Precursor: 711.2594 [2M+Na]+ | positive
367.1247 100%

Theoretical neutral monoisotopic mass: 344.1348
Empirical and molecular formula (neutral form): C16H19F3N2O3
Ring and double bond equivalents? 7
Instrument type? Bruker timsTOF Pro 2
Energy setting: 20/40/60 eV combined
CCS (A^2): 244.8
